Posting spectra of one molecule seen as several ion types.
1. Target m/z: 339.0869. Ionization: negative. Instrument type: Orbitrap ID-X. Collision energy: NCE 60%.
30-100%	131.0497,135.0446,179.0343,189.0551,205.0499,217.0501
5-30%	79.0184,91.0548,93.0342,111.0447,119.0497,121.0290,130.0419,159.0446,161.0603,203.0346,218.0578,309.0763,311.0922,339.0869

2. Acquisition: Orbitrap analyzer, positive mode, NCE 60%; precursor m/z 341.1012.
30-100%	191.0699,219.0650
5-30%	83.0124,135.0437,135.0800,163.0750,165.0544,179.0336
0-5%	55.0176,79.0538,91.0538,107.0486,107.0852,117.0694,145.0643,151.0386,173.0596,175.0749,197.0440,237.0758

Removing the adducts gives 340.0942 from 339.0869 as [M-H]-, 340.0939 from 341.1012 as [M+H]+.
1. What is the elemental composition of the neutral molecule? C19H16O6
2. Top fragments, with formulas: from the [M-H]- precursor, 217.0501 C12H9O4-, 205.0499 C11H9O4-, 189.0551 C11H9O3-, 135.0446 C8H7O2-, 79.0184 C5H3O-
3. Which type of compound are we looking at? Phenylpropanoids and polyketides > Homoisoflavonoids
4. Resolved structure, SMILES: Cc1c(O)c(C)c2occ(Cc3ccc4c(c3)OCO4)c(=O)c2c1O
5. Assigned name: Methylophiopogonone A
6. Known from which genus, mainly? Ophiopogon
